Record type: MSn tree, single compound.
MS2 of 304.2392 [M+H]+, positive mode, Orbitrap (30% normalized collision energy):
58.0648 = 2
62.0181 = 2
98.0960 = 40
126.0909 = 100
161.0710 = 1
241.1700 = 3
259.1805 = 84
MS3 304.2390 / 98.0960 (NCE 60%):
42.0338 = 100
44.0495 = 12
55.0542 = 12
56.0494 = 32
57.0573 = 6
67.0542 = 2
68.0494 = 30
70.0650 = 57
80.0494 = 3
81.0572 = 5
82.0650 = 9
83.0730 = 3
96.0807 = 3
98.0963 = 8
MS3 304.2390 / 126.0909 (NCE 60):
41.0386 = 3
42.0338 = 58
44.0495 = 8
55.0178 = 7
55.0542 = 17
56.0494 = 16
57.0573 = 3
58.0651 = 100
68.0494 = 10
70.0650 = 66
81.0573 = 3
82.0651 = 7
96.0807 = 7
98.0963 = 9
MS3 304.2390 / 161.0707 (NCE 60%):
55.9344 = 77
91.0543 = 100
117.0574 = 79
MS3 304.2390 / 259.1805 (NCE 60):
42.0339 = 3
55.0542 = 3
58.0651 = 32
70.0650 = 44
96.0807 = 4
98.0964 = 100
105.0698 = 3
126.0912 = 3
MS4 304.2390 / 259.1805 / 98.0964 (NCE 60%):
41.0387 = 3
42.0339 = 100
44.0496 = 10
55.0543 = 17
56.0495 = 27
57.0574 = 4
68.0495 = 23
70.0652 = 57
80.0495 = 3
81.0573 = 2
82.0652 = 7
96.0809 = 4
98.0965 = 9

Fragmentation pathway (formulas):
C18H30N3O+, minus C12H18N2O gives C6H12N+
C18H30N3O+, minus C11H18N2 gives C7H12NO+
C18H30N3O+, minus C2H7N gives C16H23N2O+, minus C10H11NO gives C6H12N+
Question: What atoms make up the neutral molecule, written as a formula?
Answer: C18H29N3O
Question: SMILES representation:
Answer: Cc1ccc(C(CNC(=O)C2CCCN(C)C2)N(C)C)cc1
